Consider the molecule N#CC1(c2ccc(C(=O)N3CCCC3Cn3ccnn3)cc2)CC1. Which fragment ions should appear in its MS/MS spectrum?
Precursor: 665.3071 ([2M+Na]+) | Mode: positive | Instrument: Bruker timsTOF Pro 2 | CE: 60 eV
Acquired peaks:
92.050 9
161.083 7
162.104 10
253.134 28
344.148 100
CCS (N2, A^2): 251.3
